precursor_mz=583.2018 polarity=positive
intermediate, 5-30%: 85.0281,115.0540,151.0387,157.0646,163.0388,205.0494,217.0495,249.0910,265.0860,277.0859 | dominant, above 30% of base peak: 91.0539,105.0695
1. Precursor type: [M+H]+
2. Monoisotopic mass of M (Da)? 582.1949
3. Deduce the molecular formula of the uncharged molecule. C27H34O14
4. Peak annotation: 277.0859 C18H13O3+; 265.0860 C17H13O3+; 249.0910 C17H13O2+; 115.0540 C9H7+; 105.0695 C8H9+; 91.0539 C7H7+; 85.0281 C4H5O2+
5. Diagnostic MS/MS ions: 91.0539 = benzyl/tropylium
6. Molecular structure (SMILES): O=C(CCc1ccccc1)c1c(O)c(C2OC(CO)C(O)C(O)C2O)c(O)c(C2OC(CO)C(O)C(O)C2O)c1O
7. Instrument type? Orbitrap ID-X
8. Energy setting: NCE 60%
